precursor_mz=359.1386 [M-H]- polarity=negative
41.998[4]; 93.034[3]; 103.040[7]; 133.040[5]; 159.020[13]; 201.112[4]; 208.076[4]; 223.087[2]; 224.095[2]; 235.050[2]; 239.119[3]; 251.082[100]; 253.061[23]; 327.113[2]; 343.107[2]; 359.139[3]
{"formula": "C22H20N2O3", "diagnostic_ions": "41.998 = cyanate", "groups": "amide, methoxy, benzene ring", "smiles": "COc1ccccc1C(=O)Nc1cccc(NC(=O)c2cccc(C)c2)c1", "instrument": "Orbitrap ID-X", "collision_energy": "NCE 45"}
